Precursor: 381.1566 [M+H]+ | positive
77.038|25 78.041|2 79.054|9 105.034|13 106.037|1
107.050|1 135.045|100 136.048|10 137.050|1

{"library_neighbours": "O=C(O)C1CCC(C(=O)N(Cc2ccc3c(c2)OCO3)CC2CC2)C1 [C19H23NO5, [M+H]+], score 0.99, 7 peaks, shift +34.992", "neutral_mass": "380.1485", "formula": "C20H20N4O4", "precursor_ion": "C20H21N4O4+", "fragments": "135.045 C8H7O2+; 105.034 C7H5O+; 79.054 C6H7+; 77.038 C6H5+", "rdbe": "13", "smiles": "CCN(Cc1ccc2c(c1)OCO2)C(=O)CCc1nc(-c2ccccn2)no1", "instrument": "Bruker timsTOF Pro 2", "collision_energy": "60 eV", "ccs": "184.8"}
